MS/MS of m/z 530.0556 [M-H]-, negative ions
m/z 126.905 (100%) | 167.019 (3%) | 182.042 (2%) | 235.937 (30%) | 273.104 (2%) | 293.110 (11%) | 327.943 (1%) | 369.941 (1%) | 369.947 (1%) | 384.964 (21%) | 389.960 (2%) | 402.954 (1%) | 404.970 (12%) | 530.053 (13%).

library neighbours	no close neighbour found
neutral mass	531.0631
formula	C21H21F3IN3O2
precursor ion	C21H20F3IN3O2-
fragments	235.937 C6H4FIN-, 167.019 C8H3F2NO-, 126.905 I-
class	Benzene and substituted derivatives / Benzoic acids and derivatives
smiles	O=C(c1ccc(F)c(F)c1Nc1ccc(I)cc1F)N1CC(O)(C2CCCCN2)C1
name	Cobimetinib
instrument	Orbitrap ID-X, MSn scans merged into one pseudo-MS2
collision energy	merged NCE 20/30/40/60
